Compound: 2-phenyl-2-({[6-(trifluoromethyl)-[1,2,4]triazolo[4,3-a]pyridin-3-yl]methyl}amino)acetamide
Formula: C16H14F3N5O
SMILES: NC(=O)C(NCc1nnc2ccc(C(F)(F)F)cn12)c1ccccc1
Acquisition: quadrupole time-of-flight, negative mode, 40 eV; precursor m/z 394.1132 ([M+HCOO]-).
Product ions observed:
91.0549   43, 117.0338   58, 134.0619   321, 143.0368   38, 147.0564   37, 157.0520   350, 159.0181   95, 160.0250   120, 185.0471   43, 186.0287   53, 200.0445   496, 230.0486   29, 233.0833   45, 245.0837   227, 259.0868   22, 260.0945   181, 261.0788   98, 288.0897   303, 308.0958   999
